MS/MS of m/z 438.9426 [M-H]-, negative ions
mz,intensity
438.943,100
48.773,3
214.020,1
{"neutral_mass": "439.9500", "formula": "C16H13BrN2O4S2", "name": "2-[(5-bromo-2-thiophenyl)sulfonylamino]-N-(2-furanylmethyl)benzamide", "smiles": "O=C(NCc1ccco1)c1ccccc1NS(=O)(=O)c1ccc(Br)s1", "instrument": "Orbitrap ID-X", "collision_energy": "NCE 20%"}
